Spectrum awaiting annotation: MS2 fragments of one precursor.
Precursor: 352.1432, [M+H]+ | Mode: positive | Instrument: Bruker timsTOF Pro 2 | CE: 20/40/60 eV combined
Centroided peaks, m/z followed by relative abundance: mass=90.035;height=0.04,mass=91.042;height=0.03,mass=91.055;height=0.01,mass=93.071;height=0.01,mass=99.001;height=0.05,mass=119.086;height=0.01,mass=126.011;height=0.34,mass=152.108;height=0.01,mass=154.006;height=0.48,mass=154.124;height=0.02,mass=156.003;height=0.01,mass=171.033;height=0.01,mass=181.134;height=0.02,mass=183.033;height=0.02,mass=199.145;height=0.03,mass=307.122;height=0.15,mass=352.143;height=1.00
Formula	C17H22ClN3O3
Smiles	Cc1c(Cl)cncc1C(=O)N1CCC(C2CCC(C(N)=O)O2)CC1
